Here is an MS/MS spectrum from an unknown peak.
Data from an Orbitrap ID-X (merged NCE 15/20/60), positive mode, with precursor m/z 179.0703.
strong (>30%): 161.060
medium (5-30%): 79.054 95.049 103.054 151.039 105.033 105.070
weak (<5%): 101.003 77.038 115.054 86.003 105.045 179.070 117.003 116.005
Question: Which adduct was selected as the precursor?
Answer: [M+H]+
Question: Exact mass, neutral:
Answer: 178.0630
Question: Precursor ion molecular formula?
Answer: C10H11O3+
Question: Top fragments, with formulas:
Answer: 161.060 C10H9O2+; 151.039 C8H7O3+; 105.070 C8H9+; 105.033 C7H5O+; 103.054 C8H7+; 95.049 C6H7O+; 79.054 C6H7+; 77.038 C6H5+
Question: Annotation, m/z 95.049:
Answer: C6H7O+
Question: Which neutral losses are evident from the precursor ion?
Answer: H2O (water) to 161.060; C2H4 (ethylene) to 151.039
Question: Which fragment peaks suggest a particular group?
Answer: 105.033 = benzoyl, 77.038 = phenyl
Question: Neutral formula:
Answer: C10H10O3
Question: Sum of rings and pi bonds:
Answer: 6
Question: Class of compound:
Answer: Organoheterocyclic compounds > Coumarans
Question: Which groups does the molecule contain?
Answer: carboxylic acid; benzene ring
Question: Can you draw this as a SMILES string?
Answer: CC1Cc2cccc(C(=O)O)c2O1
